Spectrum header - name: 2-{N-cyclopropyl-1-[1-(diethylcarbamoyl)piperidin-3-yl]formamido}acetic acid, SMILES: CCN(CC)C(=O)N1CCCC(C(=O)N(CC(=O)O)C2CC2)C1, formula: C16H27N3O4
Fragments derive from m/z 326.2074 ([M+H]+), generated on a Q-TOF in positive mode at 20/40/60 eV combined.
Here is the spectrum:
strong (>30%): 100.077 211.145 253.119 326.208
medium (5-30%): 70.066 72.045 84.081 128.072
CCS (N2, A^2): 175.2
